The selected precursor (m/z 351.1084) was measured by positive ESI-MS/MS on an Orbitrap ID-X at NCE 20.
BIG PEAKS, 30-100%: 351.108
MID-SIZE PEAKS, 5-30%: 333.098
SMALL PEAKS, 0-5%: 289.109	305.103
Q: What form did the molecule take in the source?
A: [M+H]+
Q: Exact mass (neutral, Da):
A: 350.1015
Q: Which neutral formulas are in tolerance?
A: C18H14N4O4 (-1.1 ppm), C9H20ClFN4O7 (+1.9 ppm), C11H19F4N2O4P (-2.1 ppm); 53 CHNOPSFCl formulas within 5 ppm
Q: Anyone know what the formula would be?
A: C18H14N4O4
Q: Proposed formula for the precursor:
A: C18H15N4O4+
Q: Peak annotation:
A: 333.098 C18H13N4O3+
Q: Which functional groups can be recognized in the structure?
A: carboxylic acid; aniline nitrogen; benzene ring; pyrimidine
Q: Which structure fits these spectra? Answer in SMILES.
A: c1(C(=O)O)ccccc1Nc1nccc(Nc2cccc(C(=O)O)c2)n1
